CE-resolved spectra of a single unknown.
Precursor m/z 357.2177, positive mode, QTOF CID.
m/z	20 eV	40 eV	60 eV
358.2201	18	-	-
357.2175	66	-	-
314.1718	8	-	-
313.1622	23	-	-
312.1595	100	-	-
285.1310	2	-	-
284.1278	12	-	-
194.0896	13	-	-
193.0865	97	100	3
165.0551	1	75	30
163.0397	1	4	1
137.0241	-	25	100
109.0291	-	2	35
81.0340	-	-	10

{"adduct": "[M+H]+", "fragments": "312.1595 C19H22NO3+, 284.1278 C17H18NO3+, 193.0865 C11H13O3+, 165.0551 C9H9O3+", "formula": "C21H28N2O3", "smiles": "CCOc1ccc(C(=O)Nc2cc(CN(C)C)ccc2C)cc1OCC", "name": "N-{5-[(dimethylamino)methyl]-2-methylphenyl}-3,4-diethoxybenzamide"}
